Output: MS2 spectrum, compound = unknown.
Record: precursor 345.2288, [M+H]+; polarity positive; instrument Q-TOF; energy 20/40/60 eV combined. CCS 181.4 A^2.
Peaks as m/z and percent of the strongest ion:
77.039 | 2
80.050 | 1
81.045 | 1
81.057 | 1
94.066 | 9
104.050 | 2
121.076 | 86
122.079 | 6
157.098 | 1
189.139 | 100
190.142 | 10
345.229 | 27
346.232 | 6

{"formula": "C19H28N4O2", "smiles": "CC(=O)N1CCC(C(=O)NC2CCCc3cn(C4CCCC4)nc32)C1", "name": "1-acetyl-N-(2-cyclopentyl-4,5,6,7-tetrahydro-2H-indazol-7-yl)pyrrolidine-3-carboxamide"}
